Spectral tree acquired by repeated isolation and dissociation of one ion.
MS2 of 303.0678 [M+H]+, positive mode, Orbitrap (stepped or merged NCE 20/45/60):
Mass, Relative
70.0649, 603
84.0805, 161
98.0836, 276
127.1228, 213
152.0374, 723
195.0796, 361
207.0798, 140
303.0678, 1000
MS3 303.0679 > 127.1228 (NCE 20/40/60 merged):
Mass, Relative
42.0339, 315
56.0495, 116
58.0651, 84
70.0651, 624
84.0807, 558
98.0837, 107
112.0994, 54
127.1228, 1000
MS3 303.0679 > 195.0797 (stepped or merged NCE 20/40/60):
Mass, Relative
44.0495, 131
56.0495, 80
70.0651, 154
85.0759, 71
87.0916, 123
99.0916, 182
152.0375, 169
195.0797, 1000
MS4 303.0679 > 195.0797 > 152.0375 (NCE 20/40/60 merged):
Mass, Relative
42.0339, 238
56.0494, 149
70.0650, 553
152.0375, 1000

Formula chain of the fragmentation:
C8H19N2O6S2+ -(CH4O6S2)-> C7H15N2+
C8H19N2O6S2+ -(C2H4O3S)-> C6H15N2O3S+ -(C2H5N)-> C4H10NO3S+
Q: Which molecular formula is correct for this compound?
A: C8H18N2O6S2
Q: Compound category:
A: Piperazines
Q: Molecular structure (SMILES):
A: O=S(=O)(O)CCN1CCN(CCS(=O)(=O)O)CC1
Q: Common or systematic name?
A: PIPES
